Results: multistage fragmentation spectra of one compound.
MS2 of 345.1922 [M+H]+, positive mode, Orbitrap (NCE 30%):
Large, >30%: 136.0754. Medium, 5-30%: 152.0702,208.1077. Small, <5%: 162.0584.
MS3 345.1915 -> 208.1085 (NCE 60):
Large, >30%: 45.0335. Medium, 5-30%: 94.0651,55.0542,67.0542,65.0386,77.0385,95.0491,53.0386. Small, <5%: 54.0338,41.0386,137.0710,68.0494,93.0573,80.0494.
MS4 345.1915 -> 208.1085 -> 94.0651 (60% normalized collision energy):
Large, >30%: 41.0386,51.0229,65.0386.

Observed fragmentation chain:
C18H25N4O3+ -(C8H11NO)-> C10H14N3O2+ -(C4H6N2O2)-> C6H8N+
{"formula": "C18H24N4O3", "smiles": "CCCn1cccc1C(=O)N1CCC2CCC21c1nnc(COC)o1"}
